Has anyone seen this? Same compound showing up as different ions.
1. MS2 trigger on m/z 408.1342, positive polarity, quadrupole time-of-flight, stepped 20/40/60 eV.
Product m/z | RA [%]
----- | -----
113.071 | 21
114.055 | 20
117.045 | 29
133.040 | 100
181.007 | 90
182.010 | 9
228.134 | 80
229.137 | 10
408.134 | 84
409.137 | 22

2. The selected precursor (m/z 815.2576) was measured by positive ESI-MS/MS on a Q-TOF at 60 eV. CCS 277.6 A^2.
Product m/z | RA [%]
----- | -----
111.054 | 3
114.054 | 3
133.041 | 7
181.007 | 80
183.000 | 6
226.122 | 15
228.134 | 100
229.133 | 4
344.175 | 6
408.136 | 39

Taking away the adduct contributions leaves 407.1269 from 408.1342 as [M+H]+; 407.1252 from 815.2576 as [2M+H]+.
- Write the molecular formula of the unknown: C17H21N5O5S
- Fragment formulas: from the [2M+H]+ precursor, 228.134 C10H18N3O3+, 181.007 C7H5N2O2S+, 133.041 C7H5N2O+, 114.054 C5H8NO2+
- SMILES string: O=C(C(=O)N1CCN(S(=O)(=O)c2c[nH]c3ncccc23)CC1)N1CCOCC1
